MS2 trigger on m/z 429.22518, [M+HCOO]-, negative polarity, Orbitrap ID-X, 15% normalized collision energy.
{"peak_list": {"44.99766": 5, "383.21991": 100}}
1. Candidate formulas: C20H36N2OS2 (+0.2 ppm), C20H28N6O2 (-1.0 ppm), C14H34Cl2N8 (-3.6 ppm); 29 CHNOPSFCl formulas within 5 ppm
2. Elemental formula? C20H28N6O2
3. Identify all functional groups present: urea; benzene ring; pyrrolidine
4. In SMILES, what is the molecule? CN(C)c1ncn(-c2cccc(NC(=O)N3CCC(C4CCOCC4)C3)c2)n1
